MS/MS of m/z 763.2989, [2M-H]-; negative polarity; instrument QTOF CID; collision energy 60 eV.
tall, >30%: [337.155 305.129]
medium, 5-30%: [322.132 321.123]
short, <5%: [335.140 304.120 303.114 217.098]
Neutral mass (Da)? 382.1529
Which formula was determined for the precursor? C42H43N4O10-
Give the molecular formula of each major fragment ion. 337.155 C20H21N2O3-, 335.140 C20H19N2O3-, 321.123 C19H17N2O3-, 305.129 C19H17N2O2-
What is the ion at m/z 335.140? C20H19N2O3-
MolecularFormula: C21H22N2O5
RDBE: 12
Detected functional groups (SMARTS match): carboxylic acid, amide, methoxy, benzene ring, pyrrolidine
Deduced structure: c1(C(=O)N2CCCC2)ccc(OC)c(NC(=O)c2cccc(CC(=O)O)c2)c1
